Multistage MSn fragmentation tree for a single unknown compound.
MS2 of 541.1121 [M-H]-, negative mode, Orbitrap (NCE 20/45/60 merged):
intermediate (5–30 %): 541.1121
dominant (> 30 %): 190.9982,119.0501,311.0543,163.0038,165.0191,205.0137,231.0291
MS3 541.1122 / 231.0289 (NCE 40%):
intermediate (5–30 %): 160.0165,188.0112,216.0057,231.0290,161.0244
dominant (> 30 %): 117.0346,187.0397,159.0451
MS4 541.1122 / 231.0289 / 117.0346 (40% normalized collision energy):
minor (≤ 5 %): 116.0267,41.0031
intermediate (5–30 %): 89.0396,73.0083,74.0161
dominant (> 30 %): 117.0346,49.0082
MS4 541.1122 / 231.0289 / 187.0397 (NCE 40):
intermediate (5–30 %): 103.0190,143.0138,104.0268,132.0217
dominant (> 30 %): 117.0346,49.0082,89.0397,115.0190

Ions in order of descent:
C30H21O10-, minus C18H14O5 gives C12H7O5-, minus C4H2O4 gives C8H5O-
C30H21O10-, minus C18H14O5 gives C12H7O5-, minus CO2 gives C11H7O3-
Which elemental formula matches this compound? C30H22O10. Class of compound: Biflavonoids and polyflavonoids. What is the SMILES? O=C1CC(c2ccc(O)cc2)Oc2cc(O)c(-c3c(O)cc(O)c4c3OC(c3ccc(O)cc3)CC4=O)c(O)c21. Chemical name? Rhusflavone.
